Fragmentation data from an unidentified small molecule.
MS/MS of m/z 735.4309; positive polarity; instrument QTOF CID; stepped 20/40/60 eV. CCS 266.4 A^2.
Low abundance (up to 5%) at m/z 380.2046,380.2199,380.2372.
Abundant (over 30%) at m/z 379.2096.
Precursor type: [2M+Na]+. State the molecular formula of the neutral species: C20H28N4O2. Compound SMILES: O=C(C1=CCCCCC1)N1CCOC(c2ccnc(N3CCCC3)n2)C1.
